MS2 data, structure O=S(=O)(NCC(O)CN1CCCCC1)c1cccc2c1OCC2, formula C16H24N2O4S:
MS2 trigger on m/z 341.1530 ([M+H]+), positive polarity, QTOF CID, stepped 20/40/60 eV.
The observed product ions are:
mz = np.array([341.154,323.143,183.011,142.123,135.044,124.113,119.050,112.113,98.097,91.055])
i = np.array([100,2,18,5,5,18,12,9,21,16])
ann = ["C16H25N2O4S+","C16H23N2O3S+","C8H7O3S+","C8H16NO+","","C8H14N+","C8H7O+","C7H14N+","C6H12N+","C7H7+"]
